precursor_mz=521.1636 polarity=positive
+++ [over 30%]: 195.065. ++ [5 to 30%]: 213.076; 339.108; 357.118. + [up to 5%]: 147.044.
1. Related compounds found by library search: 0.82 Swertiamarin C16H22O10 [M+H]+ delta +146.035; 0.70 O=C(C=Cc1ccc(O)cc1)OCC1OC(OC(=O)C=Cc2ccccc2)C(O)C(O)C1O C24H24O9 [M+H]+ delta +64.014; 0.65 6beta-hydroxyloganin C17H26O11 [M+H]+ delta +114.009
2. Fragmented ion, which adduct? [M+H]+
3. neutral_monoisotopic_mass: 520.1581
4. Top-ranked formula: C25H28O12
5. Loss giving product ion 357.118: C9H8O3
6. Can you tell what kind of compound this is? Phenylpropanoids and polyketides > Tannins > Hydrolyzable tannins
7. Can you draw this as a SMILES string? COc1cc(C(=O)OCC2OC(Oc3ccccc3C=CC(=O)O)C(O)C(O)C2O)cc(OC)c1OC
8. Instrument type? Orbitrap ID-X
9. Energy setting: 15% (normalized)
